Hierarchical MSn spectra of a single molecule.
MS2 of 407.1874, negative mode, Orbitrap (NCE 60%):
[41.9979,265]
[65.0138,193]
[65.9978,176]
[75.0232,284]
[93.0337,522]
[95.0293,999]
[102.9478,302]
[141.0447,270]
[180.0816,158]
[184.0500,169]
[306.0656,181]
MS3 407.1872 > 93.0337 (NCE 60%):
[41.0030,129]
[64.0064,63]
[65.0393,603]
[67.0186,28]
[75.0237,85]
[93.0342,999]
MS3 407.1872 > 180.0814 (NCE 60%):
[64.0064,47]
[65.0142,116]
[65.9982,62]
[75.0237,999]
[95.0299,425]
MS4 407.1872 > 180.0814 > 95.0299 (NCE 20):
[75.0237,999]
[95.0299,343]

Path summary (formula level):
C23H24FN4O2- -(C17H19FN4O)-> C6H5O-
{"adduct": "[M-H]-", "formula": "C23H25FN4O2", "smiles": "CCCN(CCC)C(=O)c1cnn(-c2ccccc2)c1NC(=O)c1cccc(F)c1", "name": "5-{[(3-fluorophenyl)carbonyl]amino}-1-phenyl-N,N-dipropyl-1H-pyrazole-4-carboxamide"}
